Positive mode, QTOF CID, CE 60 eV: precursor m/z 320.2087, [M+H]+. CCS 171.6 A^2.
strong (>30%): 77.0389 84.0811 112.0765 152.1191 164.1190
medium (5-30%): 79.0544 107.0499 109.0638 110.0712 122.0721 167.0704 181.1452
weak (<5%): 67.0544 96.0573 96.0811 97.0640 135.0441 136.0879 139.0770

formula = C16H25N5O2
smiles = O=C(CN1CCCCC1=O)NCCc1nnc2n1CCCCC2
